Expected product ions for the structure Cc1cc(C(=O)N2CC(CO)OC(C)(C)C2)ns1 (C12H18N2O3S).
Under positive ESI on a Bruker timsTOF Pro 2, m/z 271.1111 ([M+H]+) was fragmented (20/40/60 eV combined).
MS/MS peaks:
70.996:80, 84.081:93 (C5H10N+), 98.006:413 (C4H4NS+), 110.097:34 (C7H12N+), 126.001:1000 (C5H4NOS+), 128.107:137 (C7H14NO+), 143.028:119 (C5H7N2OS+), 155.028:179 (C6H7N2OS+), 199.054:571 (C8H11N2O2S+), 200.051:56, 253.101:154 (C12H17N2O2S+), 271.111:516 (C12H19N2O3S+)
